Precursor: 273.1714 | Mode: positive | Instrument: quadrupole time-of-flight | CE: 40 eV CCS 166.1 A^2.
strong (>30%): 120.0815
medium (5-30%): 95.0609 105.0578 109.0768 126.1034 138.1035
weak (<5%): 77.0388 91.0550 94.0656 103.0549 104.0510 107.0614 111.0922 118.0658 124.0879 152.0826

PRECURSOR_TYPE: [M+H]+. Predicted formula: C15H20N4O. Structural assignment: Cc1nn(C)c(C)c1NC(=O)CN(C)c1ccccc1.
